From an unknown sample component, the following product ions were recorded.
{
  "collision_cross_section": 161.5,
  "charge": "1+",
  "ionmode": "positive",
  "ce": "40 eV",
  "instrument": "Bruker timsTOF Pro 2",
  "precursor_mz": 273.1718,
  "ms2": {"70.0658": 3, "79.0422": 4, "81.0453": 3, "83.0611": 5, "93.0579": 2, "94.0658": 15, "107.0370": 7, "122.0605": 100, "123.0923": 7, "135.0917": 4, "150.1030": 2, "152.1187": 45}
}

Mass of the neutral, [M+H]+ basis: 273.1718 - 1.0073 = 272.1645 Da
Taking C15H20N4O from the 11 candidates at 10 ppm (+3.0 ppm error, RDBE 8).
What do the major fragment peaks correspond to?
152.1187 C8H14N3+, loss of C7H7NO
135.0917 C8H11N2+, loss of C7H10N2O
123.0923 C7H11N2+, loss of C8H10N2O
122.0605 C7H8NO+, loss of C8H13N3
94.0658 C6H8N+, loss of C9H13N3O
83.0611 C4H7N2+, loss of C11H14N2O
79.0422 C5H5N+, loss of C10H16N3O
Portions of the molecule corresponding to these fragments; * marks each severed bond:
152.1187 *N1CCCC(c2ccn[nH]2)C1
135.0917 *CCCC(C*)c1ccn[nH]1
122.0605 *C(=O)c1cc[nH]c1CC
94.0658 *c1cc[nH]c1CC
This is 1-(2-ethyl-1H-pyrrole-3-carbonyl)-3-(1H-pyrazol-5-yl)piperidine (C15H20N4O): CCc1[nH]ccc1C(=O)N1CCCC(c2ccn[nH]2)C1
